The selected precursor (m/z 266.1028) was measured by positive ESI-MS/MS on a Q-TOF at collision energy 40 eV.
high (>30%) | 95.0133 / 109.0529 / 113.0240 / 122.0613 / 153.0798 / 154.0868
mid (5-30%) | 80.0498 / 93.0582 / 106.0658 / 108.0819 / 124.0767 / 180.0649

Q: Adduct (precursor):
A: [M+H]+
Q: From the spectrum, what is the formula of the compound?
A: C13H15NO5
Q: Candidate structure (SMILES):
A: O=C(O)C1(C(=O)N2CCOC(c3ccco3)C2)CC1
Q: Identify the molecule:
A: 1-[2-(furan-2-yl)morpholine-4-carbonyl]cyclopropane-1-carboxylic acid
